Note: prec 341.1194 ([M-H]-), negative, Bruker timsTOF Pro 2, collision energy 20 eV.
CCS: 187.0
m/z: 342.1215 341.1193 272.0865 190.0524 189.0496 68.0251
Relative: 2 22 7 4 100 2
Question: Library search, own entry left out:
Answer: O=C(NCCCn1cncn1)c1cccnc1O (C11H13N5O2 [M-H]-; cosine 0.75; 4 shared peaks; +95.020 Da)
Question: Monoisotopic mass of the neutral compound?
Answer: 342.1263
Question: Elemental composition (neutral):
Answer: C16H18N6OS
Question: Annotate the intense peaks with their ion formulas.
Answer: 272.0865 C14H14N3OS-, 189.0496 C10H9N2S-
Question: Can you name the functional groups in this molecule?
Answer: urea, benzene ring, thiazole
Question: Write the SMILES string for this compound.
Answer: C(C(C)NC(=O)Nc1ncc(-c2ccccc2C)s1)n1cncn1
